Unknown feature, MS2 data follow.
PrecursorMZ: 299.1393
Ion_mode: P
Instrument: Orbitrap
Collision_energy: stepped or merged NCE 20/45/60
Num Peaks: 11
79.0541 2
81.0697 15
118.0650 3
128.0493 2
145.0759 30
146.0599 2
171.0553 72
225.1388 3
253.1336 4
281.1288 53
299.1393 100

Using [M+H]+, the arithmetic 299.1393 - 1.0073 gives 298.1320 Da for M.
Candidates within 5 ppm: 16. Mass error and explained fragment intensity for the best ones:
C9H20ClFN6O2 0.0 ppm, 77%
C8H20FN6O3P +0.6 ppm, 98%
C17H18N2O3 +0.9 ppm, 100%
C10H18N8OS -1.4 ppm, 58%
Top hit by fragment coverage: C17H18N2O3 [+0.9 ppm, RDBE 10]
So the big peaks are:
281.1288 C17H17N2O2+, loss of water (H2O)
253.1336 C16H17N2O+, loss of formic acid (or H2O + CO) (CH2O2)
171.0553 C10H7N2O+, loss of C7H12O2
145.0759 C9H9N2+, loss of C8H10O3
81.0697 C6H9+, loss of C11H10N2O3
Bond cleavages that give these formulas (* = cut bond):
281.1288 *C(=O)C1CCCCC1C(=O)Nc1cnc2ccccc2c1
253.1336 *C1CCCCC1C(=O)Nc1cnc2ccccc2c1
171.0553 *C(=O)Nc1cnc2ccccc2c1
145.0759 *Nc1cnc2ccccc2c1
Identified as O=C(O)C1CCCCC1C(=O)Nc1cnc2ccccc2c1 (molecular formula C17H18N2O3).
Chiral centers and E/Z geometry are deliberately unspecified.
